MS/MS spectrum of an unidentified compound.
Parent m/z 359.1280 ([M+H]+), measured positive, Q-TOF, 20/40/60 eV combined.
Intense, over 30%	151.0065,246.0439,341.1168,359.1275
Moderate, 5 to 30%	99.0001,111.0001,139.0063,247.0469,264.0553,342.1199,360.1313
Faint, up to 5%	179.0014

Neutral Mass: 358.1197
Precursor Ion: C18H20ClN4O2+
Fragments: 341.1168 C18H18ClN4O+; 246.0439 C12H9ClN3O+; 111.0001 C6H4Cl+
Neutral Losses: H2O (water) to 341.1168
Formula: C18H19ClN4O2
Rdbe: 11
Groups: amide; alcohol; benzene ring; pyrrolidine; aryl chloride
Smiles: c1cccc(Cl)c1-n1nc(C(=O)N2CC(O)C3(CC3)C2)nc1C1CC1
Name: 5-[1-(2-chlorophenyl)-5-cyclopropyl-1H-1,2,4-triazole-3-carbonyl]-5-azaspiro[2.4]heptan-7-ol
